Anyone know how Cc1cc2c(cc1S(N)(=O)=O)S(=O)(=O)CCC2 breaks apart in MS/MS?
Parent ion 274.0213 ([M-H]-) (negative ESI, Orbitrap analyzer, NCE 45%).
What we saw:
- Dominant (> 30 %): 77.9649 118.0656 134.0604 182.0272 210.0584 274.0202
- Intermediate (5–30 %): 79.9806 136.0760
